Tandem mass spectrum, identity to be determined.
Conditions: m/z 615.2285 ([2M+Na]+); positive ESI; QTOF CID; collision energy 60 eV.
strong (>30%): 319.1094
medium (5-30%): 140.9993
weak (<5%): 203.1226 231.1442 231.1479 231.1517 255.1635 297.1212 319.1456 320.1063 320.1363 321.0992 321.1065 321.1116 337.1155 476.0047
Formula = C14H20N2O3S
Smiles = CCCN(C(=O)c1ccc(C)nc1)C1CCS(=O)(=O)C1
